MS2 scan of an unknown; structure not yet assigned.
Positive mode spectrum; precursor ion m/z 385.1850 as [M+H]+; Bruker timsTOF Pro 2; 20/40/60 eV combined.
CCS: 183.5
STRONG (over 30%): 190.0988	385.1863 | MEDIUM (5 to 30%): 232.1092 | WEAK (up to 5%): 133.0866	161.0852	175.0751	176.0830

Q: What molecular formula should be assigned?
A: C18H23F3N4O2
Q: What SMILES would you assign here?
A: Cc1nc2c(c(C)c1CCC(=O)N1CCCC(C(F)(F)F)C1)c(=O)[nH]n2C
